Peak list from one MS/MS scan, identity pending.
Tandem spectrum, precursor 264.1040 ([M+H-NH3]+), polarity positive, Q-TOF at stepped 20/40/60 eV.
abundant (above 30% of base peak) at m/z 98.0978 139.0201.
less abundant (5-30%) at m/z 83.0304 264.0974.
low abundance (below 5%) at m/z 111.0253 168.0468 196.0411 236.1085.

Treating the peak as [M+H-NH3]+ leaves a neutral of 264.1040 + 16.0193 = 280.1233 Da.
Mass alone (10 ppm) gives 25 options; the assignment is C14H17FN2O3, error +3.4 ppm, RDBE 7.
Sub-formulas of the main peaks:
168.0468 C8H7FNO2+, loss of C6H8O
139.0201 C7H4FO2+, loss of C7H11NO
111.0253 C6H4FO+, loss of C8H11NO2
98.0978 C6H12N+, loss of C8H3FO3
83.0304 C5H4F+, loss of C9H11NO3
Matched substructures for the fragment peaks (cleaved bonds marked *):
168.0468 *CN(*)C(=O)c1c(O)cccc1F
139.0201 *C(=O)c1c(O)cccc1F
111.0253 *c1c(O)cccc1F
98.0978 *CN(*)C1CCCC1
Identification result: 2-[N-cyclopentyl-1-(2-fluoro-6-hydroxyphenyl)formamido]acetamide (C14H17FN2O3) with SMILES NC(=O)CN(C(=O)c1c(O)cccc1F)C1CCCC1.
